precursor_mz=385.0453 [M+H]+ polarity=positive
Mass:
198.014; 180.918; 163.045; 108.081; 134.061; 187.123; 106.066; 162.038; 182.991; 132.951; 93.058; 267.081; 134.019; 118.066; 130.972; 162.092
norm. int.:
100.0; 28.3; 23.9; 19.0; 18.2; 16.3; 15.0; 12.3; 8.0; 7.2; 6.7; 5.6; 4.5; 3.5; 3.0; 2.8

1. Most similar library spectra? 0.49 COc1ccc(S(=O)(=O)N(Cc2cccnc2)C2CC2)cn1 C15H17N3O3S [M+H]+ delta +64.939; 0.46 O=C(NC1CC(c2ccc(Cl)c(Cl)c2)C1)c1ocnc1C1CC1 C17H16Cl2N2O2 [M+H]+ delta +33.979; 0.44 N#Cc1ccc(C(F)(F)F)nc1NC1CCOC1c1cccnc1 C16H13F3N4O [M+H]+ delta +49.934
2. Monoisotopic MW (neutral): 384.0369
3. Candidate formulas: C14H17Cl2F2N2O2P (+1.9 ppm), C10H19ClFO10P (-2.1 ppm), C16H17ClN2O3S2 (+2.9 ppm), C12H23Cl2FO4S2 (-4.8 ppm); 224 CHNOPSFCl formulas within 10 ppm
4. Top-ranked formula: C16H17ClN2O3S2
5. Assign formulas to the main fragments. 180.918 C4H2ClO2S2+; 134.061 C8H8NO+; 108.081 C7H10N+
6. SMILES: CN(C(=O)C1CCN(S(=O)(=O)c2sccc2Cl)C1)c1ccccc1
7. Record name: 1-[(3-chlorothiophen-2-yl)sulfonyl]-N-methyl-N-phenylpyrrolidine-3-carboxamide
8. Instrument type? Bruker timsTOF Pro 2
9. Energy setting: 40 eV
10. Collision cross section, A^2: 182.4
